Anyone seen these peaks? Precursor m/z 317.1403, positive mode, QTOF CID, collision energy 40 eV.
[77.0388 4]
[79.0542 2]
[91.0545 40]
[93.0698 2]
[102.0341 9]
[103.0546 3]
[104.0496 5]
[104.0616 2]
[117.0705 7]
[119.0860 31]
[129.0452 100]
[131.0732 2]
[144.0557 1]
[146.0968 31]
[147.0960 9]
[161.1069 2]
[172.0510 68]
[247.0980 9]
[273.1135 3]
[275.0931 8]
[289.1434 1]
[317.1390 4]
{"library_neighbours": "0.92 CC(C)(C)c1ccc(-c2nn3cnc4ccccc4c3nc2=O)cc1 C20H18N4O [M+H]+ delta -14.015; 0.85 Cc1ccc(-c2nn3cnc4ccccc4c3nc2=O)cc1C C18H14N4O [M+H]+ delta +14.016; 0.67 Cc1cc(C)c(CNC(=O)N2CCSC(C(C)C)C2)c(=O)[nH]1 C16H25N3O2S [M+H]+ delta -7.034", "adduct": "[M+H]+", "neutral_mass": "316.1324", "candidate_formulas": "C19H16N4O (+1.9 ppm), C19H24S2 (+3.4 ppm), C10H24N2O7S (+8.2 ppm); 47 CHNOPSFCl formulas within 10 ppm", "formula": "C19H16N4O", "smiles": "CC(C)c1ccc(-c2nn3cnc4ccccc4c3nc2=O)cc1"}
